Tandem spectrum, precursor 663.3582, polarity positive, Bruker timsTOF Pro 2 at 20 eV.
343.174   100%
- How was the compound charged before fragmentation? [2M+Na]+
- Top-ranked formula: C16H24N4O3
- MS2 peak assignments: 343.174 C16H24N4NaO3+
